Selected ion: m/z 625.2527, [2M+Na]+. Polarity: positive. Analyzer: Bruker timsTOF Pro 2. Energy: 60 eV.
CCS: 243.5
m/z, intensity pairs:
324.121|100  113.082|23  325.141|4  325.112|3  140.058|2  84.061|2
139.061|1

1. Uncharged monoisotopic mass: 301.1314
2. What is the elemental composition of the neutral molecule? C17H19NO4
3. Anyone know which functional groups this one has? ester, amide, methoxy, benzene ring, furan
4. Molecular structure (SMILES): CCc1oc(C(=O)N(C)c2ccccc2C(=O)OC)cc1C
